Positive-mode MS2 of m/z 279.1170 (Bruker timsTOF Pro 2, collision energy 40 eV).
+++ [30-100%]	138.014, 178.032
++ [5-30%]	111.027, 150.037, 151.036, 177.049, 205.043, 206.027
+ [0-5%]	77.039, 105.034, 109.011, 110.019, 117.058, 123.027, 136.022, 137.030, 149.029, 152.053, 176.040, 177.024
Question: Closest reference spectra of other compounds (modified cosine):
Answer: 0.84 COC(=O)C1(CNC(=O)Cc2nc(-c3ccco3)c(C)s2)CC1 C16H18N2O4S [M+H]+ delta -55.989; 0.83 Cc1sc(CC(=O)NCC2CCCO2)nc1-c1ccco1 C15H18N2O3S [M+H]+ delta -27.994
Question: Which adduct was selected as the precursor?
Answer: [M+H]+
Question: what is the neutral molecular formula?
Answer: C14H18N2O2S
Question: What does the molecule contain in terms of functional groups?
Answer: amide; furan; thiazole
Question: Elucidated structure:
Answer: CCC(C)NC(=O)Cc1nc(-c2ccco2)c(C)s1
